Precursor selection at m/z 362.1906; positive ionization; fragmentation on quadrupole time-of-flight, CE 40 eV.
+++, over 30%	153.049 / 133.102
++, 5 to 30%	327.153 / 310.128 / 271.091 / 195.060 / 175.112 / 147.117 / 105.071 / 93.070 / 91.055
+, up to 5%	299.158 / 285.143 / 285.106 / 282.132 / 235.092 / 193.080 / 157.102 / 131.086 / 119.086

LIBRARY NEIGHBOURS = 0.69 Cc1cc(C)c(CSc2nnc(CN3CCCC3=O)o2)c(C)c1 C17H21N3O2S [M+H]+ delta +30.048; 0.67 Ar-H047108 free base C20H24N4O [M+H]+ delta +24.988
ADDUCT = [M+NH4]+
CANDIDATE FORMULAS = C19H24N2O2S (+2.7 ppm), C16H23ClF2N4 (-3.4 ppm), C13H27Cl2FN4O (+6.3 ppm), C15H28Cl2F2N2 (-8.7 ppm), C18H23F3O3 (-9.2 ppm); 64 CHNOPSFCl formulas within 10 ppm
FORMULA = C19H24N2O2S
SMILES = CCc1cc(C#N)c(NC(=O)CC23CC4CC(CC(O)(C4)C2)C3)s1
